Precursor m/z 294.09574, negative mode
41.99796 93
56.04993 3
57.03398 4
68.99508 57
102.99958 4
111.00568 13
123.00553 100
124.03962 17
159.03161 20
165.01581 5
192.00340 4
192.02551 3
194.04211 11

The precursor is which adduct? [M-H]-
Calc. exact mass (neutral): 295.1031
State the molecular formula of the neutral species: C12H16F3NO4
Can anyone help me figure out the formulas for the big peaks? 102.99958 C4HF2O-, 68.99508 CF3-, 57.03398 C3H5O-, 56.04993 C3H6N-, 41.99796 CNO-
Which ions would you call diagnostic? 41.99796 = cyanate
Translate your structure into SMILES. CC(C)(C)OC(=O)N1CCC(=O)C(C(=O)C(F)(F)F)C1
Instrument: Orbitrap ID-X
Energy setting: NCE 60%
